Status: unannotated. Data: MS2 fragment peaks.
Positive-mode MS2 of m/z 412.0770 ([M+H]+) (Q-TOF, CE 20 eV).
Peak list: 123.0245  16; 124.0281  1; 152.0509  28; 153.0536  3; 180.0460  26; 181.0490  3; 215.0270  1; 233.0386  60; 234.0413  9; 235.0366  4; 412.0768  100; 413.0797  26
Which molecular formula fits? C20H14FN3O4S
Translate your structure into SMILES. O=C(CNC(=O)c1ccccc1F)OCc1cc(=O)n2c(n1)sc1ccccc12
